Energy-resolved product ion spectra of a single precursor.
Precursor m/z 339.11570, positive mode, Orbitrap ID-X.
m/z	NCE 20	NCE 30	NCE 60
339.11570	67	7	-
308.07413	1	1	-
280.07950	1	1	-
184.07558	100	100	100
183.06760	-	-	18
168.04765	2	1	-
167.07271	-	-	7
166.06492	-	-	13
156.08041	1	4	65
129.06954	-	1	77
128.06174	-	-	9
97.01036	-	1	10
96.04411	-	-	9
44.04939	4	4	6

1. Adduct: [M+H]+
2. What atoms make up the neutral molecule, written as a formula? C19H18N2O2S
3. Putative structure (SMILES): CN(Cc1cccnc1Oc1ccccc1)C(=O)Cc1cccs1
4. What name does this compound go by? N-METHYL-N-[(2-PHENOXYPYRIDIN-3-YL)METHYL]-2-(THIOPHEN-2-YL)ACETAMIDE
